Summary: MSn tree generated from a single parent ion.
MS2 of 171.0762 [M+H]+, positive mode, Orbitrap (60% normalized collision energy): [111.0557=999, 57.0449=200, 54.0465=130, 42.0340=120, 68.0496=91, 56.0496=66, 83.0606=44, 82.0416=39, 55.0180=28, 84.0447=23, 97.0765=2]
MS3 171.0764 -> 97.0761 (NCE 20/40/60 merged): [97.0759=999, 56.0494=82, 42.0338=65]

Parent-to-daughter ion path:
C7H11N2O3+ -(C2H2O3)-> C5H9N2+
Chemical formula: C7H10N2O3
In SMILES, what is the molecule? C(CC(=O)O)C1C(=O)NN=C1C
